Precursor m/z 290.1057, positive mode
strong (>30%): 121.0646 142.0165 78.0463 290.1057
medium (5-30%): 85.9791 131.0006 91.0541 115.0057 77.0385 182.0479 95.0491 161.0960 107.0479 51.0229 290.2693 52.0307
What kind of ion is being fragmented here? [M+H-H2O]+
Which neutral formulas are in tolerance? C7H20Cl2FN7O (-0.2 ppm), C15H18ClN3O2 (+0.8 ppm), C10H21ClF3N3S (-2.3 ppm); 20 CHNOPSFCl formulas within 5 ppm
Empirical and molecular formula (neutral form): C15H18ClN3O2
What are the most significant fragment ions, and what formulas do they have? 182.0479 C8H9ClN3+; 142.0165 C5H5ClN3+; 121.0646 C8H9O+; 115.0057 C4H4ClN2+; 95.0491 C6H7O+; 91.0541 C7H7+; 78.0463 C6H6+; 77.0385 C6H5+
What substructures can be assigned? alcohol, methoxy, benzene ring, pyrimidine, aryl chloride
Compound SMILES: COc1ccc(CC(C)(O)CNc2ncc(Cl)cn2)cc1
Instrument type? Orbitrap ID-X, MSn scans merged into one pseudo-MS2
Energy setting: stepped or merged NCE 20/30/40/60
